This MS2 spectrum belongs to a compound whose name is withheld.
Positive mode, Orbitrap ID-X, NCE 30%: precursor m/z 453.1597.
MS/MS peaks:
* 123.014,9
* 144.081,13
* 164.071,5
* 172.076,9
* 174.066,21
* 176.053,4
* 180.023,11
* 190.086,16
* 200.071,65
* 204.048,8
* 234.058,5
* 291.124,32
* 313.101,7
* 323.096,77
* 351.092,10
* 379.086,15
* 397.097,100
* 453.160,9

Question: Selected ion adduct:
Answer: [M+H]+
Question: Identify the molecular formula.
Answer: C23H24N4O4S
Question: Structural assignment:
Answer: O(C(=O)CN1C(=O)C(Sc2nnc(-c3ccncc3)o2)CCc2ccccc21)C(C)(C)C
